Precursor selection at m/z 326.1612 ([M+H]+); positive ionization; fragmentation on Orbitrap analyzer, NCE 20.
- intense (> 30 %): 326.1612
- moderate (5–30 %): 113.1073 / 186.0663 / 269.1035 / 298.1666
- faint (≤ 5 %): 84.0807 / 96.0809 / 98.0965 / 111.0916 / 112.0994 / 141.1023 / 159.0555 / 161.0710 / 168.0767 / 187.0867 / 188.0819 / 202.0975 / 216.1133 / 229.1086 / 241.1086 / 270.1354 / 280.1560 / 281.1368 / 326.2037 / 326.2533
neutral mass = 325.1539
formula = C17H19N5O2
rdbe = 11
smiles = Cc1ccc(-n2cnnc2)c(C(=O)N2CCN(C3CC3)C(=O)C2)c1
